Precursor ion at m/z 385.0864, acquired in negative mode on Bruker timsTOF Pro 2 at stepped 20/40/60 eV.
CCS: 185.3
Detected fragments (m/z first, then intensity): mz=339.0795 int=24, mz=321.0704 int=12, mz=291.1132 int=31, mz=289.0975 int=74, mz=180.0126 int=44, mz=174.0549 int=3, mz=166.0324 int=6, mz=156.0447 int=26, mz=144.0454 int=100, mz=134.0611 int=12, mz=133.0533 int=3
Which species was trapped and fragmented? [M+HCOO]-. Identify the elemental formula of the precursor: C19H17N2O5S-. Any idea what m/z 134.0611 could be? C8H8NO-. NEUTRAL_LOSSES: CH2O2 (formic acid from the adduct) to 339.0795. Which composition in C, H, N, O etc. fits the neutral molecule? C18H16N2O3S. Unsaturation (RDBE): 12. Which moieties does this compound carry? amide, benzene ring. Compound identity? 3-{[(5-phenyl-1,2-oxazol-3-yl)methanesulfinyl]methyl}benzamide. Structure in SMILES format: NC(=O)c1cccc(CS(=O)Cc2cc(-c3ccccc3)on2)c1.
